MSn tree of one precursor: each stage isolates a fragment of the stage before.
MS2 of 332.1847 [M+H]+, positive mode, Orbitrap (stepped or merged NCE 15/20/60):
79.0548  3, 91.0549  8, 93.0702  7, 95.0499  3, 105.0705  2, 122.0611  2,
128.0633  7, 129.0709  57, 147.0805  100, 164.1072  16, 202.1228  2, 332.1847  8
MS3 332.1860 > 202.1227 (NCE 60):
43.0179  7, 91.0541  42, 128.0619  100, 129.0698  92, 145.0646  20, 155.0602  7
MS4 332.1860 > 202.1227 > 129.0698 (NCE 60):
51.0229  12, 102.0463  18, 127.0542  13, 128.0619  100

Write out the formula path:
C19H26NO4+ -(C6H10O3)-> C13H16NO+ -(C3H7NO)-> C10H9+
What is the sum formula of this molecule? C19H25NO4. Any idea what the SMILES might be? CC(C)c1ccccc1C(=O)NC1CCOC2(C1)CC(C(=O)O)C2.
